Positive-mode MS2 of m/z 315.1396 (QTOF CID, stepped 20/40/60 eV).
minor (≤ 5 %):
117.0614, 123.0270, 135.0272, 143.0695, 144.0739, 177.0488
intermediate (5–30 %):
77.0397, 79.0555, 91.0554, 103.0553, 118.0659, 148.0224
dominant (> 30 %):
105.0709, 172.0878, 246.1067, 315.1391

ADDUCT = [M+H]+
FORMULA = C15H18N6S
SMILES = CC(C)c1nsc(NCc2cccc(Cn3cncn3)c2)n1
NAME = 3-(propan-2-yl)-N-({3-[(1H-1,2,4-triazol-1-yl)methyl]phenyl}methyl)-1,2,4-thiadiazol-5-amine
